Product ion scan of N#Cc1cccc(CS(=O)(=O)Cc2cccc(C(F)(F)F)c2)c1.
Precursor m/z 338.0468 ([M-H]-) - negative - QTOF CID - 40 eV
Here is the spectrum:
mz,intensity
102.0347,404
115.0428,399
128.0493,95
145.0272,271
158.0347,472
179.0046,205
214.0662,999
221.9958,85
232.0560,106
234.0722,534
252.0619,196
253.0705,194
254.0789,268
258.0531,79
272.0690,429
274.0849,104
Ion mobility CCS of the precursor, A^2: 168.7
